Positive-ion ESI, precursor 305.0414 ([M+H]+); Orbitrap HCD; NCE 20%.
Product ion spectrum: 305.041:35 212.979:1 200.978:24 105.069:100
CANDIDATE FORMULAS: C14H12N2O2S2 (+0.3 ppm), C9H5ClN10O (+1.6 ppm), C11H10F2N2O4S (+3.9 ppm), C9H7F3N6OS (-4.2 ppm), C14H7ClF2N4 (+4.6 ppm); 36 CHNOPSFCl formulas within 5 ppm
FORMULA: C14H12N2O2S2
FRAGMENTS: 200.978 C6H5N2O2S2+; 105.069 C8H9+
SMILES: Cc1ccc(CSc2nc3[nH]c(O)cc(=O)c3s2)cc1
